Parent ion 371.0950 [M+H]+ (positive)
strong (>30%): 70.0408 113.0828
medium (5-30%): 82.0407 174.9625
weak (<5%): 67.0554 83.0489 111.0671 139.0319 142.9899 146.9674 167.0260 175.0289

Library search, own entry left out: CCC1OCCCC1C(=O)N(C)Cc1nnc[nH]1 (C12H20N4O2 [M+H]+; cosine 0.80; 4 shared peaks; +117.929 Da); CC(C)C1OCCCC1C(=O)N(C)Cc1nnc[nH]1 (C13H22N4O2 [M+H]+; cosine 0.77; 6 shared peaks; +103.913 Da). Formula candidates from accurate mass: C15H19ClN4O3S (+2.9 ppm), C14H23ClO7S (+6.5 ppm), C18H17F3O3S (+7.2 ppm), C10H13F3N6O6 (+7.7 ppm); 152 CHNOPSFCl formulas within 10 ppm. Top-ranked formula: C15H19ClN4O3S. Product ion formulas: 113.0828 C4H9N4+, 82.0407 C3H4N3+, 70.0408 C2H4N3+. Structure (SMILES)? CN(Cc1nnc[nH]1)S(=O)(=O)c1cc(Cl)ccc1OCCC1CC1. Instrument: Bruker timsTOF Pro 2. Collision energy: 40 eV.
